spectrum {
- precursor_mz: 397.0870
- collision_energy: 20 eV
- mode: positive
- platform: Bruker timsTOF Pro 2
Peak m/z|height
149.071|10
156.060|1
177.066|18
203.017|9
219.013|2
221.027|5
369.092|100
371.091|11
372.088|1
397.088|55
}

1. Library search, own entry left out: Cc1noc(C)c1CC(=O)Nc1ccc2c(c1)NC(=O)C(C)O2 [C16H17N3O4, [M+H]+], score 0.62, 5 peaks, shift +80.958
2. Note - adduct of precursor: [M+H]+
3. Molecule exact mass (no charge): 396.0791
4. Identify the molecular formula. C17H17FN2O6S
5. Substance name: 2-fluoro-4,5-dimethoxy-N-(2-methyl-3-oxo-3,4-dihydro-2H-1,4-benzoxazin-6-yl)benzene-1-sulfonamide
6. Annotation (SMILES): COc1cc(F)c(S(=O)(=O)Nc2ccc3c(c2)NC(=O)C(C)O3)cc1OC
